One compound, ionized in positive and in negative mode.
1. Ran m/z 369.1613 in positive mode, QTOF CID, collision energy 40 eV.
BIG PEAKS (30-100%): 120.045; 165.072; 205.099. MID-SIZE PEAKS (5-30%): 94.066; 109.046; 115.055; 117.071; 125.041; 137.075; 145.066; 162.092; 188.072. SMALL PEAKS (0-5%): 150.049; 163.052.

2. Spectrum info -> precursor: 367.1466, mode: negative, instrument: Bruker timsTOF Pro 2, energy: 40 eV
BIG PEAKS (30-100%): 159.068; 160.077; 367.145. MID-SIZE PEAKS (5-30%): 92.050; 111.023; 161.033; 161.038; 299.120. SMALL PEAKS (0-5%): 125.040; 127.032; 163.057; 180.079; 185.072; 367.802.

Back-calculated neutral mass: 368.1540 from 369.1613 as [M+H]+; 368.1539 from 367.1466 as [M-H]-.
Formula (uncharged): C21H21FN2O3
Annotate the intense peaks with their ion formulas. from the [M+H]+ precursor, 165.072 C10H10FO+; 150.049 C9H7FO+; 137.075 C9H10F+; 125.041 C7H6FO+; 109.046 C7H6F+
Which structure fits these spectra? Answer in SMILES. O=C(NC1CCCOc2c(F)cccc21)c1ccc(NC(=O)C2CC2)cc1
